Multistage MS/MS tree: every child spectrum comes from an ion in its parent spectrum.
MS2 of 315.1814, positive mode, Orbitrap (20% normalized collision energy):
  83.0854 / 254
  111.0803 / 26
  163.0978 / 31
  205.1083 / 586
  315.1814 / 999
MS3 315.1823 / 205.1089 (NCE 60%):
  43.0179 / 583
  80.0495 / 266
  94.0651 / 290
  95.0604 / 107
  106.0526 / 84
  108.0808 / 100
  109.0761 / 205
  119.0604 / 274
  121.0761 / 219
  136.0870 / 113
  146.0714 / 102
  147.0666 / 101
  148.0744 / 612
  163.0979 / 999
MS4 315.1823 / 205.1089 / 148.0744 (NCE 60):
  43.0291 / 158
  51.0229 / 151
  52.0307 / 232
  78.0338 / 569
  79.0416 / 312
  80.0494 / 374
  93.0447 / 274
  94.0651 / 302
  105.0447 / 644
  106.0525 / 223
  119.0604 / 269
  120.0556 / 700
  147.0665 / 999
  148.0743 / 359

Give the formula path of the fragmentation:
C17H23N4O2+, minus C7H10O gives C10H13N4O+
Adduct: [M+H]+
Formula: C17H22N4O2
Name: N-[4,6-DIMETHYL-3-(5-METHYL-1,2,4-OXADIAZOL-3-YL)PYRIDIN-2-YL]CYCLOHEXANECARBOXAMIDE
Smiles: Cc1cc(C)c(-c2noc(C)n2)c(NC(=O)C2CCCCC2)n1
